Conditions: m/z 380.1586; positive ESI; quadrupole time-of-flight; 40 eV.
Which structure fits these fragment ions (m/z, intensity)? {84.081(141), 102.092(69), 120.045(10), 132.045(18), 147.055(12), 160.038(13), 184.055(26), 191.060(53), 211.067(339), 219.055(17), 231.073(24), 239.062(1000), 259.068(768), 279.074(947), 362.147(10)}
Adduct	[M+H]+
Formula	C19H20F3N3O2
Smiles	O=C(c1ccccc1NCc1cccnc1C(F)(F)F)N1CCCC1CO
